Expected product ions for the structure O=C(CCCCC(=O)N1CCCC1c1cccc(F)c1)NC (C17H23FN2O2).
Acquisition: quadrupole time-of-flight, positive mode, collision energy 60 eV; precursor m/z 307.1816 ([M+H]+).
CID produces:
109.0451 1.00 C7H6F+ | 114.0917 0.07 C6H12NO+ | 128.0624 0.07 C10H8+ | 129.0702 0.12 C10H9+ | 133.0454 0.06 C9H6F+ | 134.0528 0.18 C9H7F+ | 147.0606 0.11 C10H8F+ | 149.0768 0.31 C10H10F+
CCS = 172.2
